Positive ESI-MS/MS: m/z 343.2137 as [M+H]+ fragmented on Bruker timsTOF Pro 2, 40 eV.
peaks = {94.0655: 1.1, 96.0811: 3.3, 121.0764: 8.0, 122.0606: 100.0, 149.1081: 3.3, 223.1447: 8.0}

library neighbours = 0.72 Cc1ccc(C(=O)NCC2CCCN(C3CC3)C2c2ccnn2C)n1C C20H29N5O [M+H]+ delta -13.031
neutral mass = 342.2056
formula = C19H26N4O2
fragments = 149.1081 C9H13N2+; 122.0606 C7H8NO+; 121.0764 C7H9N2+; 96.0811 C6H10N+
rdbe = 9
name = N-[1-(1,2-dimethyl-1H-pyrrole-3-carbonyl)azetidin-3-yl]-N-ethyl-1,2-dimethyl-1H-pyrrole-3-carboxamide
smiles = CCN(C(=O)c1ccn(C)c1C)C1CN(C(=O)c2ccn(C)c2C)C1
